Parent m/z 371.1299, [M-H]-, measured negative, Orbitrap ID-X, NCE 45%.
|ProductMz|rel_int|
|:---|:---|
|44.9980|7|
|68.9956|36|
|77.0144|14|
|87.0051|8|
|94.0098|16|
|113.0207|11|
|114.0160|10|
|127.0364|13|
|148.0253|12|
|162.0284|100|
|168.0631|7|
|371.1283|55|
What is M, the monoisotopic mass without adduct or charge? 372.1373. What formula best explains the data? C17H17F5N4. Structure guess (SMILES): Fc1ccc(CN2CCC(Nc3ccc(C(F)(F)F)nn3)CC2)cc1F.
